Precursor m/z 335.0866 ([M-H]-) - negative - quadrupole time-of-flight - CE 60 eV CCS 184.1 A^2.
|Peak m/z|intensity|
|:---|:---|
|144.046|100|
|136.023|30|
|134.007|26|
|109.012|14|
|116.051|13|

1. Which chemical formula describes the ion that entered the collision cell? C19H15N2O2S-
2. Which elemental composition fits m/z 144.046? C9H6NO-
3. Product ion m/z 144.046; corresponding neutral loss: C10H9NOS
4. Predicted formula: C19H16N2O2S
5. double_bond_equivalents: 13
6. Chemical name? N-(3,4-dihydro-2H-1-benzothiopyran-4-yl)-1-oxo-1,2-dihydroisoquinoline-3-carboxamide
7. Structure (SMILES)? O=C(NC1CCSc2ccccc21)c1cc2ccccc2c(=O)[nH]1
